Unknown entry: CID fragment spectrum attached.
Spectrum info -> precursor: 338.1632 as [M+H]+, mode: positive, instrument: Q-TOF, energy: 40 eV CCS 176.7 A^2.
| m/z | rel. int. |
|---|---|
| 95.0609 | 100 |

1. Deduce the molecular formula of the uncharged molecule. C15H20FN5O3
2. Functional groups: amide; methoxy; tertiary amine; pyrrolidine; pyrazole
3. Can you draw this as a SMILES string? COc1cc(C(=O)NCC2CC(F)CN2Cc2ccnn2C)on1
